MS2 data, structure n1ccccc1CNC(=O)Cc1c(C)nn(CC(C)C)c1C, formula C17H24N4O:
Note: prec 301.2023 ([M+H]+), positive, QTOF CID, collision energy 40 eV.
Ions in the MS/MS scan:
FAINT (below 5%): 137.071 [C7H9N2O+],193.134 [C11H17N2O+] | MODERATE (5-30%): 92.050 [C6H6N+] | INTENSE (above 30% of base peak): 109.077 [C6H9N2+],165.139 [C10H17N2+]
